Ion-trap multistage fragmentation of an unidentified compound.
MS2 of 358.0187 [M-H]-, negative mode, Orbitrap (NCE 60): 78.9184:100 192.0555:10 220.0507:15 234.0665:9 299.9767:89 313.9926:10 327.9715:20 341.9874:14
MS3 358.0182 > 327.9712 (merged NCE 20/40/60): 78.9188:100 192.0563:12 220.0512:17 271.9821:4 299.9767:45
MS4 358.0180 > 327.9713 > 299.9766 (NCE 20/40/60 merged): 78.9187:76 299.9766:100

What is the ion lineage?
C16H13BrN3O2- -(C2H6)-> C14H7BrN3O2- -(CO)-> C13H7BrN3O-
Formula	C16H14BrN3O2
Class	Diazanaphthalenes / Benzodiazines
Smiles	COc1cc2ncnc(Nc3cccc(Br)c3)c2cc1OC
